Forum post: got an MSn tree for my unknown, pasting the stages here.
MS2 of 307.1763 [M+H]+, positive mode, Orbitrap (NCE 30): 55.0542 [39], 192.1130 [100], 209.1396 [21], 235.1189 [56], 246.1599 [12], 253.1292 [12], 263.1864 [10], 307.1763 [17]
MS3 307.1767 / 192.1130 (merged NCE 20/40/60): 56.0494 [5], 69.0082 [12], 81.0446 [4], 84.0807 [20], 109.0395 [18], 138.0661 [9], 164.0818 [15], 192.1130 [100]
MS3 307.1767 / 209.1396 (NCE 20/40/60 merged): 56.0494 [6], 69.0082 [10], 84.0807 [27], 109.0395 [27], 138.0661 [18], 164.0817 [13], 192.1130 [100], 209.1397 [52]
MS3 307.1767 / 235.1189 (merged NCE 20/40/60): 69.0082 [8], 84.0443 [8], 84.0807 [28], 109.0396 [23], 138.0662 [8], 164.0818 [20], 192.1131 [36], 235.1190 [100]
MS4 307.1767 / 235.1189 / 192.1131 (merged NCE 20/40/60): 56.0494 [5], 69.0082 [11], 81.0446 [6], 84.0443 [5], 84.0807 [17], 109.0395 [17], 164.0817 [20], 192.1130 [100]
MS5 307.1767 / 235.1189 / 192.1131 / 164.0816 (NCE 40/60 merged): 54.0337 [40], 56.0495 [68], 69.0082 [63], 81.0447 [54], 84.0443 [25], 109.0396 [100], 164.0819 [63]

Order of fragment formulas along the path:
C15H23N4O3+, minus C5H9NO2 gives C10H14N3O+
C15H23N4O3+, minus C5H6O2 gives C10H17N4O+
C15H23N4O3+, minus C4H8O gives C11H15N4O2+, minus CHNO gives C10H14N3O+, minus C2H4 gives C8H10N3O+
formula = C15H22N4O3
smiles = O=c1cc(C)nc(N2CCCC(NC(=O)OCC3CC3)C2)[nH]1
